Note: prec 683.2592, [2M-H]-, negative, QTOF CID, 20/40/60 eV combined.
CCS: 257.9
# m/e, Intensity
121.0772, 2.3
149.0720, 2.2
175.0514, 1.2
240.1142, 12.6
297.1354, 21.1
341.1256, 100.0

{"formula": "C17H18N4O4", "smiles": "O=C(O)CNC(=O)c1ccc(NC(=O)c2cnn3c2CCCC3)cc1"}
